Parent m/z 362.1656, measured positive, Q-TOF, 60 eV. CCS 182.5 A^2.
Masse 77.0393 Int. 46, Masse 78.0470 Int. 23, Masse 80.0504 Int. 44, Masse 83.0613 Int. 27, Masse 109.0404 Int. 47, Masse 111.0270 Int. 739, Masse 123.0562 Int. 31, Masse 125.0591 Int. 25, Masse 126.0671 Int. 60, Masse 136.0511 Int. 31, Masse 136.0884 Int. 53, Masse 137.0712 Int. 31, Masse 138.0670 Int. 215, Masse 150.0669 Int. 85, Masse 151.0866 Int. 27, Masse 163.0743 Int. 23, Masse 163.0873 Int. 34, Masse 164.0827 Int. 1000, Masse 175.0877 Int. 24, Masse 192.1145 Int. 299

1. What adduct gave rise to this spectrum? [M+H]+
2. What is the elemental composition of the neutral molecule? C17H23N5O2S
3. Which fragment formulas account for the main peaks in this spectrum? 192.1145 C10H14N3O+; 164.0827 C8H10N3O+; 150.0669 C7H8N3O+; 138.0670 C6H8N3O+; 111.0270 C6H7S+
4. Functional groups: urea, piperidine, thiophene
5. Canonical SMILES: Cc1cscc1CNC(=O)NC1CCCN(c2nccn(C)c2=O)C1
